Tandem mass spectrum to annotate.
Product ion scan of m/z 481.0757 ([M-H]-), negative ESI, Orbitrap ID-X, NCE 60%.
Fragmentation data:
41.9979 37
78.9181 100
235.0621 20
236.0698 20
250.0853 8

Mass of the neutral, [M-H]- basis: 481.0757 + 1.0073 = 482.0830 Da
Allowing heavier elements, C24H23BrN2O4 fits at -2.4 ppm (RDBE 14).
Assigned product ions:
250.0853 C16H12NO2-, loss of C8H10BrNO2
236.0698 C15H10NO2-, loss of C9H12BrNO2
235.0621 C15H9NO2-, loss of C9H13BrNO2
78.9181 Br-, loss of C24H22N2O4; bromide
41.9979 CNO-, loss of C23H22BrNO3; cyanate
Fragment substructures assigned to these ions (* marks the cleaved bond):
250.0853 *Oc1ccc(C(*)c2c[nH]c3ccccc23)cc1OC
This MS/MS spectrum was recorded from CCOc1ccc(C(CNC(=O)c2ccc(Br)o2)c2c[nH]c3ccccc23)cc1OC, which has the formula C24H23BrN2O4.
